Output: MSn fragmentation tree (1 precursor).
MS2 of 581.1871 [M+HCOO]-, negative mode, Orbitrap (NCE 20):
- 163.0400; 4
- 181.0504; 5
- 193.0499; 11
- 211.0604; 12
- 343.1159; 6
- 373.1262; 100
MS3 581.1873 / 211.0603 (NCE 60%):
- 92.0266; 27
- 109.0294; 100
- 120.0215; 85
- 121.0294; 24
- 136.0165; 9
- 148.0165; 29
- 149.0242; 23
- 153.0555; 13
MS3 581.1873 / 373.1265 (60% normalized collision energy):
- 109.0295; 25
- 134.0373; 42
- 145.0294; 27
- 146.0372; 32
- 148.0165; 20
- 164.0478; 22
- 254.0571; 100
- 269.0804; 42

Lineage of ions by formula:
C27H33O14-, minus C17H22O9 gives C10H11O5-
C27H33O14-, minus C7H12O7 gives C20H21O7-
{"formula": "C26H32O12", "smiles": "COc1cc(C2OCC3C(c4ccc(OC5OC(CO)C(O)C(O)C5O)c(OC)c4)OCC23O)ccc1O", "name": "8-Hydroxypinoresinol 4'-glucoside"}
